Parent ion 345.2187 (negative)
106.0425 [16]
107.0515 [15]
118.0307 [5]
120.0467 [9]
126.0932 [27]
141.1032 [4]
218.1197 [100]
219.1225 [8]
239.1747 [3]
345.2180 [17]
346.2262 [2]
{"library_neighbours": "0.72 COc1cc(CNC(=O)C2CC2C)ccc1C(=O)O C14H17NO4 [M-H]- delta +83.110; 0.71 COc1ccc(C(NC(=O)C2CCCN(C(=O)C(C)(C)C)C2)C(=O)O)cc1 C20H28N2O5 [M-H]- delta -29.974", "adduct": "[M-H]-", "formula": "C20H30N2O3", "groups": "amide, phenol, alcohol, tertiary amine, benzene ring", "smiles": "O=C(CN(Cc1cccc(O)c1)C1CCC(O)CC1)NC1CCCC1", "instrument": "Bruker timsTOF Pro 2", "collision_energy": "40 eV", "ccs": "188.6"}
